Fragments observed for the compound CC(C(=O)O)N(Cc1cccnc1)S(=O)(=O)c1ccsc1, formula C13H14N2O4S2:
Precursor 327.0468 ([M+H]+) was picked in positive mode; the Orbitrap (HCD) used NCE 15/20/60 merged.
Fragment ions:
327.0466	100
135.0913	74
120.0678	13
118.0647	9
94.0647	39
93.0569	38
92.0490	14
65.0383	3
